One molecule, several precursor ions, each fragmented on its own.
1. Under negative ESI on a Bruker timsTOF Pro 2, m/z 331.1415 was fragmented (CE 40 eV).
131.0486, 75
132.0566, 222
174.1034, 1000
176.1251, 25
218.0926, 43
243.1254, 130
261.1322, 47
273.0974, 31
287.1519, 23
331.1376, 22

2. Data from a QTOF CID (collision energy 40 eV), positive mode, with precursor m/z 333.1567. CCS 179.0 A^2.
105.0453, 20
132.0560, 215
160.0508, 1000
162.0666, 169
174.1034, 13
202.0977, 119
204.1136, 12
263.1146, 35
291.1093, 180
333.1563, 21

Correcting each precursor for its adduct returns 332.1488 from 331.1415 as [M-H]-; 332.1494 from 333.1567 as [M+H]+.
Formula	C16H20N4O4
Fragments	from the [M-H]- precursor, 273.0974 C13H13N4O3-; 261.1322 C13H17N4O2-; 174.1034 C10H12N3-; 132.0566 C7H6N3-
Smiles	Cc1nc2c(cnn2C(C)C)cc1C(=O)N1CCOC(C(=O)O)C1
